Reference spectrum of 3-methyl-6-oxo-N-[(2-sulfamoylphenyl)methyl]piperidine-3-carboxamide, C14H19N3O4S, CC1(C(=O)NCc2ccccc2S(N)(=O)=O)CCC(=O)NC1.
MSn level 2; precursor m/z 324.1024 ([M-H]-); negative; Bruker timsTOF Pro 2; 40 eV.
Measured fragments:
[61.972, 9%] NOS-, [63.963, 4%] O2S-, [70.030, 15%] C3H4NO-, [79.982, 100%] H2NO2S-, [84.046, 14%] C4H6NO-, [92.051, 36%] C6H6N-, [110.060, 2%] C6H8NO-, [126.056, 67%] C6H8NO2-, [137.072, 12%] C7H9N2O-, [141.002, 41%] C6H5O2S-, [155.083, 65%] C7H11N2O2-, [156.013, 40%] C6H6NO2S-, [162.093, 7%] C10H12NO-, [168.012, 34%] C7H6NO2S-, [185.040, 36%] C7H9N2O2S-, [253.068, 2%] C11H13N2O3S-, [324.104, 57%] C14H18N3O4S-.
CCS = 172.8
